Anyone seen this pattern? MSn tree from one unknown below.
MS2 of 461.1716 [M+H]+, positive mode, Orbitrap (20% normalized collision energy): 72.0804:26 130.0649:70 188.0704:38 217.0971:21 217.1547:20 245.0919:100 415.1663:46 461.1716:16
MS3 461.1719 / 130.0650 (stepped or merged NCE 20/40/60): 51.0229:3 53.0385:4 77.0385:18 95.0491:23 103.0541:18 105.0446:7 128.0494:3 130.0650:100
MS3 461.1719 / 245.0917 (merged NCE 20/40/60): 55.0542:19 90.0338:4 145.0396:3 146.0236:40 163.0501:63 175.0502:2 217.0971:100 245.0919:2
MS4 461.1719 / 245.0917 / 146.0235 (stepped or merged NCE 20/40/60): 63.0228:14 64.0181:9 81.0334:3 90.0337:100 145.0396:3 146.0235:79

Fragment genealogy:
C26H25N2O6+, minus C17H17NO6 gives C9H8N+
C26H25N2O6+, minus C13H12O3 gives C13H13N2O3+
Q: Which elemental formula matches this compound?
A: C26H24N2O6
Q: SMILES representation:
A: O=C(COc1ccc2c3c(c(=O)oc2c1)CCCC3)NC(Cc1c[nH]c2ccccc12)C(=O)O
